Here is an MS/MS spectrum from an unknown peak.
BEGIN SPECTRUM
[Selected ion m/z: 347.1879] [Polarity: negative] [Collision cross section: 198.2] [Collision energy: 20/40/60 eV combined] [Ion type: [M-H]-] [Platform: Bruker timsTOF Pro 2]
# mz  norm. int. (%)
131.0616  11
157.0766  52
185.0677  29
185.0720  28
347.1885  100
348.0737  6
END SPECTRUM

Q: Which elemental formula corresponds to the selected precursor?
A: C21H23N4O-
Q: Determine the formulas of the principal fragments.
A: 185.0720 C11H9N2O-, 157.0766 C10H9N2-, 131.0616 C8H7N2-
Q: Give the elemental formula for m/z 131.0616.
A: C8H7N2-
Q: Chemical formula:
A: C21H24N4O
Q: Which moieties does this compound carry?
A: amide; primary amine; benzene ring; pyrrolidine; imidazole
Q: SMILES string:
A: Cc1cccc2[nH]c(CCC(=O)N3CC(N)C(c4ccccc4)C3)nc12
